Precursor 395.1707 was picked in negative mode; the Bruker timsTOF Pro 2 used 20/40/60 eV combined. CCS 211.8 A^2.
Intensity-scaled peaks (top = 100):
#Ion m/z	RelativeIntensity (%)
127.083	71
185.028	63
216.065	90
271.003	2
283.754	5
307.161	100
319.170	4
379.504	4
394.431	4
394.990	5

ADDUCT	[M-H]-
FORMULA	C19H23F3N4O2
RDBE	9
SMILES	O=C(NCC1(N2CCCC2)CCOCC1)c1ccc2nc(C(F)(F)F)cn2c1
